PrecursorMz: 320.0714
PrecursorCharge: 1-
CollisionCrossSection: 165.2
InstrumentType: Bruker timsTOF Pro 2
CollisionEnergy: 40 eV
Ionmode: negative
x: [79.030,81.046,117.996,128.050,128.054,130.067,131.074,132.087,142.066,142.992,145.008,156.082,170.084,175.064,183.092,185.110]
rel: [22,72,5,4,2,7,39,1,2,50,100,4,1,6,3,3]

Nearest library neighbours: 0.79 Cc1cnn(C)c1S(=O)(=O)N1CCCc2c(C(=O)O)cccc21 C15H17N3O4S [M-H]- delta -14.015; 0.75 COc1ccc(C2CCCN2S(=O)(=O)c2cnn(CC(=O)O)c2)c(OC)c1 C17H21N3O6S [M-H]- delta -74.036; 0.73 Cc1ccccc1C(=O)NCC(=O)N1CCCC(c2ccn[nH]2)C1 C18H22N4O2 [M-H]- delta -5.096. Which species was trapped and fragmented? [M-H]-. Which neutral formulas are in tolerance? C14H15N3O4S (+1.1 ppm), C8H21Cl2N5O2S (-1.9 ppm), C19H12FNO3 (-4.5 ppm), C8H17F2N3O6S (-6.0 ppm); 71 CHNOPSFCl formulas within 10 ppm. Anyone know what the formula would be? C14H15N3O4S. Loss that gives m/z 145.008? C10H9NO2. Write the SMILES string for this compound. Cn1cc(S(=O)(=O)N2CCCc3c(C(=O)O)cccc32)cn1.
